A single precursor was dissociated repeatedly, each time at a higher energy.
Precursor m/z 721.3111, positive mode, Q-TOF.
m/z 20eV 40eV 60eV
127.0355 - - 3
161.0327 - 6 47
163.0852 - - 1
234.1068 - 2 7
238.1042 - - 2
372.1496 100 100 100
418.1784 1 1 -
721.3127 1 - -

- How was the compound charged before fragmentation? [2M+Na]+
- Suggest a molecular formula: C18H21F2N3O2
- Candidate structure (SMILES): Cc1cc(CNC(=O)N(Cc2cc(F)ccc2F)C2CCCC2)no1
- Proposed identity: 1-cyclopentyl-1-[(2,5-difluorophenyl)methyl]-3-[(5-methyl-1,2-oxazol-3-yl)methyl]urea
